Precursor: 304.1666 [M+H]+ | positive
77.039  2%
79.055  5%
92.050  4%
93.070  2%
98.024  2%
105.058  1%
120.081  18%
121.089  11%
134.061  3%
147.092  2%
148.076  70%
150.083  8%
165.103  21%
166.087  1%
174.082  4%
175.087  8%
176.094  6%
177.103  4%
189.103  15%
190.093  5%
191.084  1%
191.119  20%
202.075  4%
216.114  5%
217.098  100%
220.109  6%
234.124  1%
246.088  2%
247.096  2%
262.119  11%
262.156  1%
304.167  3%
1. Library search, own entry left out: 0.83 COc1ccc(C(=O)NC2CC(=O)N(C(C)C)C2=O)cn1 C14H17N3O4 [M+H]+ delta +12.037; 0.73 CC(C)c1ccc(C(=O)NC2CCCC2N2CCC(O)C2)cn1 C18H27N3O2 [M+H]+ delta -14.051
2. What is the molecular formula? C16H21N3O3
3. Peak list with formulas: 262.119 C13H16N3O3+, 217.098 C12H13N2O2+, 191.119 C11H15N2O+, 189.103 C11H13N2O+, 165.103 C9H13N2O+, 148.076 C9H10NO+, 121.089 C8H11N+, 120.081 C8H10N+
4. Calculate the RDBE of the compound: 8
5. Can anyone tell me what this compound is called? N-[2,5-dioxo-1-(propan-2-yl)pyrrolidin-3-yl]-6-(propan-2-yl)pyridine-3-carboxamide
6. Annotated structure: CC(C)c1ccc(C(=O)NC2CC(=O)N(C(C)C)C2=O)cn1
7. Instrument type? Bruker timsTOF Pro 2
8. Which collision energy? 40 eV
